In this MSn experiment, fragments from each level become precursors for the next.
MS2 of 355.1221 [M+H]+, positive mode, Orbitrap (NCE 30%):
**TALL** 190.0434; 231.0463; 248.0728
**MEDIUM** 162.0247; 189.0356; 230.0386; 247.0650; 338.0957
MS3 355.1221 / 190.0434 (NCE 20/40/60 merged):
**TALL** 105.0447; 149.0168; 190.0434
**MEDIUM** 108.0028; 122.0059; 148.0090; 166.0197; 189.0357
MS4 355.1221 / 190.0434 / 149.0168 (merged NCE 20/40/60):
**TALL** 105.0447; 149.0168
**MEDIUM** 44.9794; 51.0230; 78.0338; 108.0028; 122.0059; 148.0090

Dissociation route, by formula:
C18H19N4O2S+, minus C9H11NO2 gives C9H8N3S+, minus C2H3N gives C7H5N2S+
What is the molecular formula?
C18H18N4O2S
Putative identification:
A2ti-2
Structure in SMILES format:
Cc1ccccc1OCc1nnc(SCC(N)=O)n1-c1ccccc1
